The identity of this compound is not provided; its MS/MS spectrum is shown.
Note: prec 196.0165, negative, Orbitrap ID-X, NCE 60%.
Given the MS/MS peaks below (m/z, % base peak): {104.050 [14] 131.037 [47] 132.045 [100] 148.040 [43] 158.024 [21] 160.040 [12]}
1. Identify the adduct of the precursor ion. [M+Cl]-
2. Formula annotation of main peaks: 132.045 C8H6NO-, 131.037 C8H5NO-, 104.050 C7H6N-
3. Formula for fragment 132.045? C8H6NO-
4. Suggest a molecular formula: C9H7NO2
5. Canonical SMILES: c12cccc(O)c1c(C=O)c[nH]2
6. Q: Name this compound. 4-hydroxy-1H-indole-3-carbaldehyde
7. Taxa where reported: Arabidopsis thaliana
